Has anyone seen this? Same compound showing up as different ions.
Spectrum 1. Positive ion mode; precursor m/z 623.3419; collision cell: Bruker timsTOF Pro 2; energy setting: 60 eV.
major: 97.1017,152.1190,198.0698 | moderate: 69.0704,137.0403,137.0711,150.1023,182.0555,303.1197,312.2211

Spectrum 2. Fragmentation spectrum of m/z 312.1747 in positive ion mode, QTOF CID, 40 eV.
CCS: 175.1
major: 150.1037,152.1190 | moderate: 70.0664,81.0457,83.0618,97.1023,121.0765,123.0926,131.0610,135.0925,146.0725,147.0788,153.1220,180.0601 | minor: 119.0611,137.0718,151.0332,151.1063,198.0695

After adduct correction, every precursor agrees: 311.1673 from 623.3419 as [2M+H]+, 311.1674 from 312.1747 as [M+H]+.
Formula: C15H25N3O2S
Which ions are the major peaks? from the [M+H]+ precursor, 152.1190 C8H14N3+; 150.1037 C8H12N3+; 135.0925 C8H11N2+; 123.0926 C7H11N2+; 83.0618 C4H7N2+
Enter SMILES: CC1CC(C)(CS(=O)(=O)N2CCCC(c3ccn[nH]3)C2)C1
